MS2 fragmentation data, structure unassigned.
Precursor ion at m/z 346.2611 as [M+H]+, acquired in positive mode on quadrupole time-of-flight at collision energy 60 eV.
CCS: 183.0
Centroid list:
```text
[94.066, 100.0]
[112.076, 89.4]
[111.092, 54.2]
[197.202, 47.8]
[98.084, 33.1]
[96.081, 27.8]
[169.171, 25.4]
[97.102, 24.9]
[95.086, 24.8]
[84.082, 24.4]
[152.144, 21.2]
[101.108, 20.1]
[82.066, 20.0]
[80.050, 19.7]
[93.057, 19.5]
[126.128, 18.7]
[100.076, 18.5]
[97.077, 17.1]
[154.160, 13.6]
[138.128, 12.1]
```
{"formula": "C19H31N5O", "name": "1-[4-(cyclohexylmethyl)-1,4-diazepan-1-yl]-2-(4-cyclopropyl-1H-1,2,3-triazol-1-yl)ethan-1-one", "smiles": "O=C(Cn1cc(C2CC2)nn1)N1CCCN(CC2CCCCC2)CC1"}
